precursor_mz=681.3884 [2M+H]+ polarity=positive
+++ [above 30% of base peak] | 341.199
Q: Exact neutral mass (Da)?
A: 340.1899
Q: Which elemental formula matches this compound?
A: C19H24N4O2
Q: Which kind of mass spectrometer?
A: Bruker timsTOF Pro 2
Q: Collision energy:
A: 20 eV
Q: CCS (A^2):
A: 245.3
